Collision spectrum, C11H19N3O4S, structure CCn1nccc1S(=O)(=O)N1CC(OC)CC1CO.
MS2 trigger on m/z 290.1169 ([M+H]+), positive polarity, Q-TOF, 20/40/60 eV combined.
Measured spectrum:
Large [30-100%]: 290.118 | Medium [5-30%]: 80.050 / 82.066 / 97.077 / 99.068 / 100.076 / 130.992 / 159.023 / 177.034 / 240.081 / 258.091
